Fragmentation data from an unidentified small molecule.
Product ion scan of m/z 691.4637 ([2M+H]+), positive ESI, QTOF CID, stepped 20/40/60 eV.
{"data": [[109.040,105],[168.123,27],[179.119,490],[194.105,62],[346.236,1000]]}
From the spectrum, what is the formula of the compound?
C17H27N7O
Predicted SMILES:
C(=O)(c1cnn(C(CC)CC)c1C)N1CCC(c2nnc(N)[nH]2)CC1
Identity:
5-{1-[5-methyl-1-(pentan-3-yl)-1H-pyrazole-4-carbonyl]piperidin-4-yl}-4H-1,2,4-triazol-3-amine
